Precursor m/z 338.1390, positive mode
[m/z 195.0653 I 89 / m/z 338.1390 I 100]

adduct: [M+H]+
neutral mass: 337.1314
formula: C20H19NO4
fragments: 195.0653 C10H11O4+
smiles: c1ccc2c(NC(=O)c3cc(OC)c(OC)cc3OC)cccc2c1
instrument: Orbitrap ID-X
collision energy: 15% (normalized)
